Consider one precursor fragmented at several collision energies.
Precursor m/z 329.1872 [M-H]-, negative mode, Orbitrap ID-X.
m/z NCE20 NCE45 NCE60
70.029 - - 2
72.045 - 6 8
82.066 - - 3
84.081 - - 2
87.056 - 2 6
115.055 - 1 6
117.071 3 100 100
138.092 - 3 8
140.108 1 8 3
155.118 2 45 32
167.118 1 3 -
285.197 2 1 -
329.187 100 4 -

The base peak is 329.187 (C19H25N2O3-) when the collision energy is low and 117.071 (C9H9-) when it is high.
Question: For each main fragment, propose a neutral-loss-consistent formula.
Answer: 155.118 C8H15N2O-; 117.071 C9H9-
Question: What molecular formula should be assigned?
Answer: C19H26N2O3
Question: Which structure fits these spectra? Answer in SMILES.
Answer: CC(C(=O)NC1CCCC1)N1CC(C(=O)O)C(c2ccccc2)C1
